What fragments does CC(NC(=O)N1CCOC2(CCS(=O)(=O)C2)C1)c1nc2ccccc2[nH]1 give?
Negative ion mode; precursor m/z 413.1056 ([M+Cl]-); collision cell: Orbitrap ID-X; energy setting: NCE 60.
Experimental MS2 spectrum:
strong (>30%): 143.0610
medium (5-30%): 41.9981 [CNO-] 63.9620 [O2S-] 78.9854 [CH3O2S-] 160.0875 [C9H10N3-]
weak (<5%): 96.0814 [C6H10N-] 108.0814 [C7H10N-] 186.0667 [C10H8N3O-]
